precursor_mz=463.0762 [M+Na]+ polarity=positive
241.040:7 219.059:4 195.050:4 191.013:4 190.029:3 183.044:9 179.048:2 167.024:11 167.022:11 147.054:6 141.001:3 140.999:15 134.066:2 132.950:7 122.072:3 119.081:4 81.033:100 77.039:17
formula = C22H20N2O4S2
precursor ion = C22H20N2NaO4S2+
fragments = 167.022 C8H4N2NaO+; 81.033 C5H5O+; 77.039 C6H5+
diagnostic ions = 77.039 = phenyl
smiles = O=c1c2ccccc2nc(SCCCS(=O)(=O)c2ccccc2)n1Cc1ccco1
name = 2-{[3-(benzenesulfonyl)propyl]sulfanyl}-3-[(furan-2-yl)methyl]-3,4-dihydroquinazolin-4-one
instrument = Bruker timsTOF Pro 2
collision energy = 60 eV
ccs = 192.4
